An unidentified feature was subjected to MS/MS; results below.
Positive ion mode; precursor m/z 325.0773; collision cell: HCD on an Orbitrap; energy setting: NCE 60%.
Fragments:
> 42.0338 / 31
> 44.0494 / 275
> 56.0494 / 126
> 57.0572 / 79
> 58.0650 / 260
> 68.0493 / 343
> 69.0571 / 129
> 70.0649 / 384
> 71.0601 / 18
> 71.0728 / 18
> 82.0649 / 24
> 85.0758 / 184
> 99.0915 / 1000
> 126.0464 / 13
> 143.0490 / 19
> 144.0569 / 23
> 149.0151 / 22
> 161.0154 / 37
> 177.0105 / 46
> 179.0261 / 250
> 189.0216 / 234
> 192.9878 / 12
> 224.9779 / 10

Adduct [M+H]+ -> M = 325.0773 - 1.0073 = 324.0700 Da
There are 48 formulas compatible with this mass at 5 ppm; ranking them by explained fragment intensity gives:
C15H17ClN2O2S +0.3 ppm, 100%
C14H17N2O3PS +0.8 ppm, 100%
C9H12F3N6O2P -3.5 ppm, 100%
C10H14F2N4O4S -1.1 ppm, 99%
Coverage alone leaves C15H17ClN2O2S and C14H17N2O3PS tied. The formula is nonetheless C15H17ClN2O2S (+0.3 ppm, RDBE 8).
Product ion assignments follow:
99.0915 C5H11N2+, loss of C10H7ClO2S
85.0758 C4H9N2+, loss of C11H9ClO2S
70.0649 C4H8N+, loss of C11H10ClNO2S
69.0571 C4H7N+, loss of C11H11ClNO2S
68.0493 C4H6N+, loss of C11H12ClNO2S
58.0650 C3H8N+, loss of C12H10ClNO2S
57.0572 C3H7N+, loss of C12H11ClNO2S
56.0494 C3H6N+, loss of C12H12ClNO2S
44.0494 C2H6N+, loss of C13H12ClNO2S
Fragment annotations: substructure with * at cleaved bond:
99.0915 *N1CCCNCC1
Identification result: ML-9 free base (C15H17ClN2O2S) with SMILES O=S(=O)(c1cccc2c(Cl)cccc12)N1CCCNCC1.
